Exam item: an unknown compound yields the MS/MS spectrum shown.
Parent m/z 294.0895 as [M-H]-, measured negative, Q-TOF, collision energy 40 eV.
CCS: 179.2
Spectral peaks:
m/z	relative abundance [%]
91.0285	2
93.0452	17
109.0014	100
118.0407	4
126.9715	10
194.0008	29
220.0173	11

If [M-H]- is correct, the neutral compound is 294.0895 + 1.0073 = 295.0968 Da.
Elemental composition C11H16F3N3OS (+0.5 ppm, RDBE 4), picked from 36 formulas within 10 ppm.
Proposed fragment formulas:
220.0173 C7H5F3N3S-, loss of C4H10O
194.0008 C5H3F3N3S-, loss of C6H12O
Here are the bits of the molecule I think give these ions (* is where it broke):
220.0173 *C1CC(Nc2nnc(C(F)(F)F)s2)C1
Identified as CC(C)(C)OC1CC(Nc2nnc(C(F)(F)F)s2)C1 (molecular formula C11H16F3N3OS).
